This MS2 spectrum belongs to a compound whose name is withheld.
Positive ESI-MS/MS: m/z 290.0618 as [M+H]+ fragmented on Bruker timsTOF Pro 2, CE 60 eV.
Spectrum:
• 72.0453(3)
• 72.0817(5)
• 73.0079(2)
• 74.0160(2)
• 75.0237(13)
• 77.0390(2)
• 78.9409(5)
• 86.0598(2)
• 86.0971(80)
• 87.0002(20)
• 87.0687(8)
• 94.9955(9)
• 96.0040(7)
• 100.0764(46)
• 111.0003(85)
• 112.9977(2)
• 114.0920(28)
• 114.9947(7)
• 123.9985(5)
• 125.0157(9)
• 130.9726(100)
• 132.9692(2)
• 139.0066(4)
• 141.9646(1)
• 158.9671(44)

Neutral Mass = 289.0539
Precursor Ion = C12H17ClNO3S+
Fragments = 130.9726 C5H4ClS+, 111.0003 C6H4Cl+, 86.0971 C5H12N+
Formula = C12H16ClNO3S
Rdbe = 5
Groups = amide, benzene ring, aryl chloride
Smiles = CCNC(=O)C(C)(C)S(=O)(=O)c1ccc(Cl)cc1
